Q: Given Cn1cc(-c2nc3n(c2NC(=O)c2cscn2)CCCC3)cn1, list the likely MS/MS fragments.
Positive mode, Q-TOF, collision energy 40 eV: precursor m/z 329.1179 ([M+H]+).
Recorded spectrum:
86.006:0.05 <C3H4NS+>,
108.056:0.03,
111.985:0.06 <C4H2NOS+>,
176.088:0.03,
201.113:0.05 <C11H13N4+>,
202.073:0.03 <C9H8N5O+>,
203.091:0.08,
216.125:0.02 <C11H14N5+>,
217.132:0.08,
229.096:0.03 <C11H11N5O+>,
244.120:1.00 <C12H14N5O+>,
329.118:0.09 <C15H17N6OS+>
CCS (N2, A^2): 179.4
